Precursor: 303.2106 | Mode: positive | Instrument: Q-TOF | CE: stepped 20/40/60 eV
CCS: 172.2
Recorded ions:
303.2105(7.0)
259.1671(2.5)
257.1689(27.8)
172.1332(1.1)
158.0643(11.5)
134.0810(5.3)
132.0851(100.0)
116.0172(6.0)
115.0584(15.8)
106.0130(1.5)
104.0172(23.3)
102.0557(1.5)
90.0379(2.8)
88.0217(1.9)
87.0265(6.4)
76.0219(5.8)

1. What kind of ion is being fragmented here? [M+H]+
2. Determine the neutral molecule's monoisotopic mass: 302.2028
3. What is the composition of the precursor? C15H31N2O2S+
4. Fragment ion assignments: 257.1689 C13H25N2OS+, 158.0643 C7H12NOS+, 132.0851 C6H14NS+, 116.0172 C4H6NOS+, 115.0584 C6H11S+, 104.0172 C3H6NOS+, 87.0265 C4H7S+, 76.0219 C2H6NS+
5. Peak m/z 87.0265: C4H7S+
6. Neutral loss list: C2H6O (ethanol) to 257.1689
7. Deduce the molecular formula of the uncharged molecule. C15H30N2O2S
8. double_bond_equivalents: 2
9. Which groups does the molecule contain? urea; thioether
10. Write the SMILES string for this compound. CCOC(CCNC(=O)N1CCSCCC1C)C(C)C
